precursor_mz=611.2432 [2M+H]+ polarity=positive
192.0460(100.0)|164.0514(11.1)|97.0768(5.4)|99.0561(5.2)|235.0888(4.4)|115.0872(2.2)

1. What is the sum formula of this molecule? C15H16FN3O3
2. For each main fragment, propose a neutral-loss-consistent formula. 192.0460 C10H7FNO2+; 99.0561 C4H7N2O+; 97.0768 C5H9N2+
3. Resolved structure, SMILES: COc1ccc(F)c2[nH]c(C(=O)N3CCNC(=O)CC3)cc12
4. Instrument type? Bruker timsTOF Pro 2
5. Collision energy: 60 eV
6. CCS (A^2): 222.7
